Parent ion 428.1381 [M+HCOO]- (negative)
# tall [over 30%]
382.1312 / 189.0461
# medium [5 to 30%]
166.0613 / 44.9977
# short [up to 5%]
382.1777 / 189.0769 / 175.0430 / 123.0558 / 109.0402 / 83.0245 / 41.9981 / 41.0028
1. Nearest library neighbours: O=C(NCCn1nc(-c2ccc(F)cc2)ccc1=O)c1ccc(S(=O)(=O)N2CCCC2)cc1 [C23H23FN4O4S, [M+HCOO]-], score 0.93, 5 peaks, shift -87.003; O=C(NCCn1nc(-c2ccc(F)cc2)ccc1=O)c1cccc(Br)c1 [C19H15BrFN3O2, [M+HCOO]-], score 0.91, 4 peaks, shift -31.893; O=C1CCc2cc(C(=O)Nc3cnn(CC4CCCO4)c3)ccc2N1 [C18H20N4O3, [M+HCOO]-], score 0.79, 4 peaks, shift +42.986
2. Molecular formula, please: C19H18FN5O3
3. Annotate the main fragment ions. 382.1312 C19H17FN5O3-, 123.0558 C6H7N2O-, 109.0402 C5H5N2O-
4. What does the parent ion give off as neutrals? CH2O2 (formic acid from the adduct) to 382.1312
5. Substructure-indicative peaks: 41.9981 = cyanate
6. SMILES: Cc1cc(=O)n(CC(=O)NCCn2nc(-c3ccc(F)cc3)ccc2=O)cn1
7. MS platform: Orbitrap ID-X
8. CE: NCE 15/20/60 merged
